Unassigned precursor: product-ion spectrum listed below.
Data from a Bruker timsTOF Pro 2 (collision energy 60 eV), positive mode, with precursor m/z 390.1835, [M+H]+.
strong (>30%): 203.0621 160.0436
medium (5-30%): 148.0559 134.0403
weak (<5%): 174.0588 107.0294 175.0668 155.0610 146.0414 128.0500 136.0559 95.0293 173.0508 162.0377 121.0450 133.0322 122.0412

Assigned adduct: [M+H]+. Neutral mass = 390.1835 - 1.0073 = 389.1762 Da.
Searched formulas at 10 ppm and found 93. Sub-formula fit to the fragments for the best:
C14H28N7O2PS -0.1 ppm, 97%
C21H20FN7 -0.5 ppm, 99%
C20H27N3O3S -2.8 ppm, 98%
C20H24FN3O4 +2.9 ppm, 99%
C18H21F2N7O -3.4 ppm, 99%
Fragments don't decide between C20H24FN3O4 and C21H20FN7 here. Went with C20H24FN3O4 (+2.9 ppm, RDBE 10).
What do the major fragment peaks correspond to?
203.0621 C11H8FN2O+, loss of C9H17NO3
160.0436 C9H5FN2+, loss of C11H20NO4
Everything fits ethyl 2-{[1-(3-fluorophenyl)-5-methyl-1H-pyrazol-3-yl]formamido}-2-(oxan-4-yl)acetate, C20H24FN3O4, SMILES c1(C(=O)NC(C(=O)OCC)C2CCOCC2)cc(C)n(-c2cccc(F)c2)n1.
